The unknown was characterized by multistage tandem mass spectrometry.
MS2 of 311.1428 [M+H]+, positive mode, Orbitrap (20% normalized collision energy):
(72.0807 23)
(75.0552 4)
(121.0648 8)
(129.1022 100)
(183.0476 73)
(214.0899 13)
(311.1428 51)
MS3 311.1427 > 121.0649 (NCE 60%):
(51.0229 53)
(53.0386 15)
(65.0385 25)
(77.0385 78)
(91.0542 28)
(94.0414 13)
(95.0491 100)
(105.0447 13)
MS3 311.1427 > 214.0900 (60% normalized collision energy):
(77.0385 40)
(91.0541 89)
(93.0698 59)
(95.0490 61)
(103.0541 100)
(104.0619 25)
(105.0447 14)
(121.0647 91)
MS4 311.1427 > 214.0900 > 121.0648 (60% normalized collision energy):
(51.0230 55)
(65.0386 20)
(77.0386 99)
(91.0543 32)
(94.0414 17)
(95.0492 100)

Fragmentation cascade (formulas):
C15H23N2O3S+ -(C5H7NO)-> C10H16NO2S+
formula: C15H22N2O3S
smiles: CC(c1ccc(S(C)(=O)=O)cc1)N(C)C(=O)NC1CCC1
